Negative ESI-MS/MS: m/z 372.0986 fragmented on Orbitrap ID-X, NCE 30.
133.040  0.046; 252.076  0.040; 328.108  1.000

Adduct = [M-H]-
Neutral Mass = 373.1063
Formula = C21H15N3O4
Class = Triazoles
Groups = carboxylic acid; phenol; benzene ring
Name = Deferasirox
Smiles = O=C(O)c1ccc(-n2nc(-c3ccccc3O)nc2-c2ccccc2O)cc1
